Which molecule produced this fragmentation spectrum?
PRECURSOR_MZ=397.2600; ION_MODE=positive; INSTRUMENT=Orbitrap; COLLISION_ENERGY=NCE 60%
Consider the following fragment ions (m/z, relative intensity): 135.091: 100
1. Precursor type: [M+H]+
2. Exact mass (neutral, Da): 396.2525
3. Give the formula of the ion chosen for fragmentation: C23H33N4O2+
4. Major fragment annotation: 135.091 C8H11N2+
5. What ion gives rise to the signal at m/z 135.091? C8H11N2+
6. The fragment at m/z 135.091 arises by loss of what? C15H22N2O2
7. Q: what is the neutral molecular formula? C23H32N4O2
8. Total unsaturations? 10
9. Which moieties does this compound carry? methoxy, urea, benzene ring, pyrazole
10. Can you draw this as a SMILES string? COc1ccc(CCNC(=O)N(Cc2cc(C3CC3)n(C)n2)C2CCCC2)cc1
